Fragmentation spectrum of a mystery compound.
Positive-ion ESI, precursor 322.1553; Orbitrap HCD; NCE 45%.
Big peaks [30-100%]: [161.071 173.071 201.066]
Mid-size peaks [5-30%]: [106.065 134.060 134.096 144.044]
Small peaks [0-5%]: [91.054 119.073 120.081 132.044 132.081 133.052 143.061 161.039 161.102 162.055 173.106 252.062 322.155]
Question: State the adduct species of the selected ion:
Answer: [M+H]+
Question: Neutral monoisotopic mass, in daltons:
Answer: 321.1477
Question: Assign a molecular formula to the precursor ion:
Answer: C19H20N3O2+
Question: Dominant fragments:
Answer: 201.066 C11H9N2O2+, 173.071 C10H9N2O+, 161.071 C9H9N2O+
Question: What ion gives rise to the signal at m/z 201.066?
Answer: C11H9N2O2+
Question: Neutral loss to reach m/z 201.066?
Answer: C8H11N
Question: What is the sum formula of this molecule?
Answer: C19H19N3O2
Question: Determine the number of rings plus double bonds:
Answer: 12
Question: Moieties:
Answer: amide, benzene ring, pyrimidine
Question: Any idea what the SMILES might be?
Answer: n1c(C)nc2ccccc2c1OCC(=O)Nc1ccccc1CC
